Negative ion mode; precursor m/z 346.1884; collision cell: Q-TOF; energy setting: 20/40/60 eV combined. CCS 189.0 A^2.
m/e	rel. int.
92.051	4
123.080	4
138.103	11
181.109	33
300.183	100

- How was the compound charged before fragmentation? [M+HCOO]-
- Elemental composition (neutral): C16H23N5O
- What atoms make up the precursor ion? C17H24N5O3-
- Major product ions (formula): 300.183 C16H22N5O-; 181.109 C8H13N4O-; 138.103 C7H12N3-; 92.051 C6H6N-
- Characteristic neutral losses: CH2O2 (formic acid from the adduct) to 300.183
- Propose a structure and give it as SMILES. CC(Cc1cccnc1)NC(=O)Nc1cn(C)nc1C(C)C
- What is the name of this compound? 3-[1-methyl-3-(propan-2-yl)-1H-pyrazol-4-yl]-1-[1-(pyridin-3-yl)propan-2-yl]urea
